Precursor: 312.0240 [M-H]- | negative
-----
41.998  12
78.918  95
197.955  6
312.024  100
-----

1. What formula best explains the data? C13H16BrNO3
2. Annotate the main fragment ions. 197.955 C7H5BrNO-; 78.918 Br-; 41.998 CNO-
3. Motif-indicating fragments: 78.918 = bromide; 41.998 = cyanate
4. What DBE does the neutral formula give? 6
5. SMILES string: O=C(NCC1(O)CCOCC1)c1cccc(Br)c1
6. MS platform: Orbitrap ID-X, MSn scans merged into one pseudo-MS2
7. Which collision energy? NCE 20/40/45/60 merged
